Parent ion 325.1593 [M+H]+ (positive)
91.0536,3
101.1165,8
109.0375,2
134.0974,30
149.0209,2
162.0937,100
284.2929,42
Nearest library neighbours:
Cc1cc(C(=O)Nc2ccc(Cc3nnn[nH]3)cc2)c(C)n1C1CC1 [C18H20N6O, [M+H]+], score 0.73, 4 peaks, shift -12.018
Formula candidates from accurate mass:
C14H21FN6S (-3.8 ppm), C16H24N2O3S (+3.9 ppm), C16H24F4S (-4.5 ppm), C14H26F2N2S2 (+4.6 ppm); 39 CHNOPSFCl formulas within 10 ppm
Neutral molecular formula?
C16H24N2O3S
Assign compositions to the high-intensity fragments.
134.0974 C9H12N+, 91.0536 C7H7+
What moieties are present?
aniline nitrogen, sulfonamide, benzene ring, piperidine
Proposed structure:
Cc1cc(C)c2c(c1)N(S(=O)(=O)N1CCCC(C)C1)CCO2
Title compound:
6,8-dimethyl-4-[(3-methylpiperidin-1-yl)sulfonyl]-3,4-dihydro-2H-1,4-benzoxazine
Instrument:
Bruker timsTOF Pro 2
Energy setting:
20 eV
